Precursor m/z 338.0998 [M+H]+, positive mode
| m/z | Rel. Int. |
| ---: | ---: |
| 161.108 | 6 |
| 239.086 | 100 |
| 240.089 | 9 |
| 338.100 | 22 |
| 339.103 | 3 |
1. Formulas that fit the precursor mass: C15H19N3O2S2 (+1.9 ppm), C10H14F3N7OS (-2.2 ppm), C9H21F2N3O4S2 (-4.8 ppm), C17H17F2NO2S (-6.8 ppm), C11H23Cl2F2N3S (-9.7 ppm); 82 CHNOPSFCl formulas within 10 ppm
2. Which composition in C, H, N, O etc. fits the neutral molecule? C15H19N3O2S2
3. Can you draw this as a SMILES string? O=S(C)(=O)N1CCN(CCc2ccns2)Cc2ccccc21
4. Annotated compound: 1-methanesulfonyl-4-[2-(1,2-thiazol-5-yl)ethyl]-2,3,4,5-tetrahydro-1H-1,4-benzodiazepine
5. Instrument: Bruker timsTOF Pro 2
6. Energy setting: 20 eV
7. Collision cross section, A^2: 170.5
